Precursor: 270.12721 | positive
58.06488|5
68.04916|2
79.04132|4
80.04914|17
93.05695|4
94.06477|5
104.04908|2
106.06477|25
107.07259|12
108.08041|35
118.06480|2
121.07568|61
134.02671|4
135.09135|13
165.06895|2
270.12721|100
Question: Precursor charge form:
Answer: [M+H]+
Question: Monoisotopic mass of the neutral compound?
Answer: 269.1198
Question: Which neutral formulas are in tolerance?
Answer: C12H19N3O2S (+0.5 ppm), C12H16F5N (-1.3 ppm), C20H15N (-1.9 ppm), C11H21ClFNO3 (+2.0 ppm), C7H14F3N7O (-4.7 ppm); 10 CHNOPSFCl formulas within 5 ppm
Question: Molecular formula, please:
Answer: C12H19N3O2S
Question: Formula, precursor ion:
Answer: C12H20N3O2S+
Question: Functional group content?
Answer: sulfonamide; pyridine; pyrrolidine
Question: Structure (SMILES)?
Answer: CC(c1cccnc1)N(C)S(=O)(=O)N1CCCC1
Question: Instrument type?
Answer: Orbitrap ID-X
Question: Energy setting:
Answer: NCE 20/30/45/60 merged
